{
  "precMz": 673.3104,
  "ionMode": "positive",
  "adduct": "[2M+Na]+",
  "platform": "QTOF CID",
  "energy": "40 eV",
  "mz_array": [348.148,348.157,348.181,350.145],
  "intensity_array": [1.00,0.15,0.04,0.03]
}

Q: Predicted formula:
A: C19H20FN3O
Q: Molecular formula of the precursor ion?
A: C38H40F2N6NaO2+
